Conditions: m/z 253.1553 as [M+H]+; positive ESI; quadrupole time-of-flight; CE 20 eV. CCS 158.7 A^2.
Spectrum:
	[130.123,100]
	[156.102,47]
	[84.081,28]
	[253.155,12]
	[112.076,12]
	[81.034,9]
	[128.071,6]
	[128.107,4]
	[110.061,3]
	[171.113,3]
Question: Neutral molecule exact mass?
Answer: 252.1474
Question: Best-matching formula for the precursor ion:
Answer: C13H21N2O3+
Question: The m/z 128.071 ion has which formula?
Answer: C6H10NO2+
Question: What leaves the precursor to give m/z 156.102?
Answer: C5H7NO
Question: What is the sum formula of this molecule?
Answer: C13H20N2O3
Question: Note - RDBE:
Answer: 5
Question: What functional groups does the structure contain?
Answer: urea; pyrrolidine; furan
Question: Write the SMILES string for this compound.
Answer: CCOCC1CCN(C(=O)NCc2ccoc2)C1
